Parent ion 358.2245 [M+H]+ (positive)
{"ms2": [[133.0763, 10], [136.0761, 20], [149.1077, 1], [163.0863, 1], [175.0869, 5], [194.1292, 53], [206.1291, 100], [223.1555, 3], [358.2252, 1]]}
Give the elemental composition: C19H27N5O2
Any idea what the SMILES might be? CC(C)c1[nH]ccc1C(=O)NCC1CCC(=O)N(C)C1c1cnn(C)c1
Instrument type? Bruker timsTOF Pro 2
Collision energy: 20 eV
Collision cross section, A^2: 190.6
